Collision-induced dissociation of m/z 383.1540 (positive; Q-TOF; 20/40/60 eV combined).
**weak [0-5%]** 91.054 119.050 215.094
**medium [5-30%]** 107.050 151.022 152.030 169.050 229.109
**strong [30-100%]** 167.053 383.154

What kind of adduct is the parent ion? [M+H]+. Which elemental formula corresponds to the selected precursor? C20H23N4O2S+. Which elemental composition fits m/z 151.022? C8H7OS+. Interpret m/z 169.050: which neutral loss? C11H18O2S. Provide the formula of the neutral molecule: C20H22N4O2S. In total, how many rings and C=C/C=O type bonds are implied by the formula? 12. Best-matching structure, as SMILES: COc1cc(CN(C)c2ccc(-c3nc(C)cc(=O)[nH]3)cn2)ccc1SC.
